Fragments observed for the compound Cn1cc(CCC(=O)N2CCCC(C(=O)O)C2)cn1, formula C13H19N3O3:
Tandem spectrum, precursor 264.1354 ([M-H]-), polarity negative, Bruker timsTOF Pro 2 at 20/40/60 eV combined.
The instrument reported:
peaks = [(81.045,4,"C4H5N2-"),(126.092,8,"C7H12NO-"),(128.071,100,"C6H10NO2-"),(152.082,4,"C7H10N3O-"),(220.145,72,"C12H18N3O-"),(264.135,83,"C13H18N3O3-")]
